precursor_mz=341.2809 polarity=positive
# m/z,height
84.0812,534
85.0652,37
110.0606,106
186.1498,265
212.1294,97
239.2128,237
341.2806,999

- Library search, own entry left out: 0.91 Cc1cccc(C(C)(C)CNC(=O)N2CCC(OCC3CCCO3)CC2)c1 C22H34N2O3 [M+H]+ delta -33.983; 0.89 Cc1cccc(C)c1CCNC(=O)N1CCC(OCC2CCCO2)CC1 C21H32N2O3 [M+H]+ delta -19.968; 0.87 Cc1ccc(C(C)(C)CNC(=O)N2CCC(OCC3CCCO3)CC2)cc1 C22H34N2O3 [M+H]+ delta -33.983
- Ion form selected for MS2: [M+H]+
- What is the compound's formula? C19H36N2O3
- Which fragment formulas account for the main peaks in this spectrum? 239.2128 C14H27N2O+; 212.1294 C11H18NO3+; 186.1498 C10H20NO2+; 110.0606 C6H8NO+; 84.0812 C5H10N+
- Which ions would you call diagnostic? 84.0812 = tetrahydropyridinium (piperidine type)
- Title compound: N-(2,2-diethylbutyl)-4-[(oxolan-2-yl)methoxy]piperidine-1-carboxamide
- What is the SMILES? CCC(CC)(CC)CNC(=O)N1CCC(OCC2CCCO2)CC1
- MS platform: Bruker timsTOF Pro 2
- Energy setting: 20/40/60 eV combined
- Collision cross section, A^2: 183.5
